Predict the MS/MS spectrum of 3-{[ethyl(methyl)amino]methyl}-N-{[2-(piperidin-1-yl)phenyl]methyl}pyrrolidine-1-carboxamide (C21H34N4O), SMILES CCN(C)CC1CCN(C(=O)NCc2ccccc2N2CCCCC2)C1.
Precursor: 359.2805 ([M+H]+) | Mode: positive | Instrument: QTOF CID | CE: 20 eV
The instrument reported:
143.155 | 87; 162.129 | 24; 174.129 | 101; 217.134 | 1000; 359.281 | 356
